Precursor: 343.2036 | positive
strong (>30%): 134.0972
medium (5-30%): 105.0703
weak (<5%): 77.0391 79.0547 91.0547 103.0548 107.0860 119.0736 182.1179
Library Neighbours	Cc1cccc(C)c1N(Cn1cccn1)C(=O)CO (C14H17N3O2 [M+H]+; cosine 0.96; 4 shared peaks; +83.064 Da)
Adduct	[M+NH4]+
Neutral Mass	325.1712
Candidate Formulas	C10H21F6N5 (-1.0 ppm), C12H28ClN5OS (-1.6 ppm), C17H27NO3S (-4.3 ppm); 26 CHNOPSFCl formulas within 10 ppm
Formula	C17H27NO3S
Fragments	134.0972 C9H12N+, 105.0703 C8H9+
Groups	sulfone; secondary amine; benzene ring
Smiles	Cc1ccc(CNC2CCCC2S(C)(=O)=O)c(OC(C)C)c1
Name	2-methanesulfonyl-N-{[4-methyl-2-(propan-2-yloxy)phenyl]methyl}cyclopentan-1-amine
Instrument	Bruker timsTOF Pro 2
Collision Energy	40 eV
Ccs	191.9
